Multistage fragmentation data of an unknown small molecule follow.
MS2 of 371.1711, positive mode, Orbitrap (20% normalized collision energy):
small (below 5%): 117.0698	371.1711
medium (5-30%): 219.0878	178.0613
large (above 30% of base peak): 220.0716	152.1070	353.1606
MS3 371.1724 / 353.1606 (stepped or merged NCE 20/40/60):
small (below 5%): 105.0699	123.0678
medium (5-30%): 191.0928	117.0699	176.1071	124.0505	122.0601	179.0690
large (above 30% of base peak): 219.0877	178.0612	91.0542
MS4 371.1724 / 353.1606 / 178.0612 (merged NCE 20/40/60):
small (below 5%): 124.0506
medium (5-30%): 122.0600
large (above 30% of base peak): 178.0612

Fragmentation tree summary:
C19H23N4O4+, minus H2O gives C19H21N4O3+, minus C11H13NO gives C8H8N3O2+
ADDUCT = [M+H]+
FORMULA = C19H22N4O4
SMILES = Cc1[nH]c2cc(=O)[nH]n2c(=O)c1CCC(=O)NC(CO)Cc1ccccc1
